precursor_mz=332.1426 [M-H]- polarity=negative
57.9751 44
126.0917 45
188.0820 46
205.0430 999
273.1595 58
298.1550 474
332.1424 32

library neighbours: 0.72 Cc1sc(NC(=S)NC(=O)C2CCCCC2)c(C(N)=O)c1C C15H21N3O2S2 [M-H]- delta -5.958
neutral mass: 333.1511
formula: C17H23N3O2S
fragments: 205.0430 C10H9N2OS-, 126.0917 C7H12NO-, 57.9751 CNS-
smiles: CCC(=O)Nc1cccc(NC(=S)NC(=O)C2CCCCC2)c1
instrument: Orbitrap ID-X
collision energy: NCE 20%
